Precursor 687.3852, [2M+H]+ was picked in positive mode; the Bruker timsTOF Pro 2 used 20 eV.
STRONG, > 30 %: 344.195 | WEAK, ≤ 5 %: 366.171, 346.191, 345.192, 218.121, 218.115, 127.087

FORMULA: C19H25N3O3
SMILES: Cc1noc(C)c1N(C)C(=O)CNC(=O)c1ccc(C(C)(C)C)cc1
NAME: 2-[(4-tert-butylphenyl)formamido]-N-(3,5-dimethyl-1,2-oxazol-4-yl)-N-methylacetamide
